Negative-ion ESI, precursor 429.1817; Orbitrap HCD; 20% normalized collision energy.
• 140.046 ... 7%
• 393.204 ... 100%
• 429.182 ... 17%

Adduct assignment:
[M+Cl]-
Candidate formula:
C21H26N6O2
Determine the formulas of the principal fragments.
393.204 C21H25N6O2-
Give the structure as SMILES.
CCCCOc1ccc(C(=O)NCCNc2cc(-n3ccnc3C)ncn2)cc1
